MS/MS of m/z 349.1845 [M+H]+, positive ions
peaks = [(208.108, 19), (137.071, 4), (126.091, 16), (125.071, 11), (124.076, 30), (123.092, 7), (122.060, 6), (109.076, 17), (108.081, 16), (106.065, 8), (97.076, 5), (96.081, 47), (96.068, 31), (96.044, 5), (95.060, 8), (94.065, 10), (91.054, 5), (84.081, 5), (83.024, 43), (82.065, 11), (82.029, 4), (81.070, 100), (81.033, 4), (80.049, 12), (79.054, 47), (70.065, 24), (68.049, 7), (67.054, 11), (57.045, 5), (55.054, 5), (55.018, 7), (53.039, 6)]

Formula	C15H23F3N4O2
Fragments	96.081 C6H10N+, 81.070 C6H9+, 79.054 C6H7+
Smiles	Cc1noc(CC2CCCN(C(=O)NC(C(C)C)C(F)(F)F)C2)n1
Instrument	Orbitrap ID-X
Collision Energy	NCE 60%
